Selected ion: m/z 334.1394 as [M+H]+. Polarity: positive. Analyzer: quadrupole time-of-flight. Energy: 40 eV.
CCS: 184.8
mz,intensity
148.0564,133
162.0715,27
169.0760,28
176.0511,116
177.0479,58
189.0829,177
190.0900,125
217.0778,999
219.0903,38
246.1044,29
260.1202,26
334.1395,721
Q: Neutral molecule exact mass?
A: 333.1311
Q: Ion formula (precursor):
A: C17H21FN3OS+
Q: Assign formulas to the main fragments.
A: 217.0778 C12H10FN2O+, 189.0829 C11H10FN2+, 148.0564 C9H7FN+
Q: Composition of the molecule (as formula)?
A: C17H20FN3OS
Q: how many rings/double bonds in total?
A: 9
Q: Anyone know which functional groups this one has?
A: amide; thioether; benzene ring; pyrazole; aryl fluoride
Q: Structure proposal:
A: Cc1cc(C)n(-c2ccc(C(=O)N3CCCSCC3)cc2F)n1
